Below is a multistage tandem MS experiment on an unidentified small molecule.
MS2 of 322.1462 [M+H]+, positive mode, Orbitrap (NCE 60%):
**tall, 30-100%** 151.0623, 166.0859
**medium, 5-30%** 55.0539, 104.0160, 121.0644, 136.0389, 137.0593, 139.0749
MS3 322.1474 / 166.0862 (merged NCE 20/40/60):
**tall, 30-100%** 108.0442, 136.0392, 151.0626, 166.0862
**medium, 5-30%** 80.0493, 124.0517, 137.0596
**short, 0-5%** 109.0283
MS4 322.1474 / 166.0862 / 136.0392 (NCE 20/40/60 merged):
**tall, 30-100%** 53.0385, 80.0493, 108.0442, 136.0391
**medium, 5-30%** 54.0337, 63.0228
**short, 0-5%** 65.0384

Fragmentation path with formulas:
C17H24NO3S+, minus C8H12OS gives C9H12NO2+, minus C2H6 gives C7H6NO2+
Question: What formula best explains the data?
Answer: C17H23NO3S
Question: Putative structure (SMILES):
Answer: COc1ccc(OC)c(C2SCC(=O)N2C2CCCCC2)c1
